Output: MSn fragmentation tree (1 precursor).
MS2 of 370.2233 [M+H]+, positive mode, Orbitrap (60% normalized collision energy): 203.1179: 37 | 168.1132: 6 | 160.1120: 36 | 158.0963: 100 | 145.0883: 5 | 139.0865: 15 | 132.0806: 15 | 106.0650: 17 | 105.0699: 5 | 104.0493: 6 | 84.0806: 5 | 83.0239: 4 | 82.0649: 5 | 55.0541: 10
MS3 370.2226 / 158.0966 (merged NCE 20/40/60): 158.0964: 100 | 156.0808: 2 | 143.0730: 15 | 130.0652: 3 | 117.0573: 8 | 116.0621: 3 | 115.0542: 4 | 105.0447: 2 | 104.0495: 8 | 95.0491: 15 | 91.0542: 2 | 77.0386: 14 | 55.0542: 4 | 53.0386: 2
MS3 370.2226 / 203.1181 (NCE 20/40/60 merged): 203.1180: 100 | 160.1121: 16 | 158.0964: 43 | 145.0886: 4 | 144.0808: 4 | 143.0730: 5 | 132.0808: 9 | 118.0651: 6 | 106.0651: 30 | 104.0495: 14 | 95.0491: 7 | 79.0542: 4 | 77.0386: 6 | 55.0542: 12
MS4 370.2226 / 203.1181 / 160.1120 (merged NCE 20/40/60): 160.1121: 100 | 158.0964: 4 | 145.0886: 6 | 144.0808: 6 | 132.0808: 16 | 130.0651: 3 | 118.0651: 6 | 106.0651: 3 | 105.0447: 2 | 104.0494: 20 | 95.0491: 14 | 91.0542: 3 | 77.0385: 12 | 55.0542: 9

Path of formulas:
C20H28N5O2+, minus C9H16N4O2 gives C11H12N+
C20H28N5O2+, minus C8H13N3O gives C12H15N2O+, minus CHNO gives C11H14N+
{"formula": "C20H27N5O2", "smiles": "C1CC(c2nc(C)no2)CN(C(=O)NCC2CCN(c3ccccc3)C2)C1"}
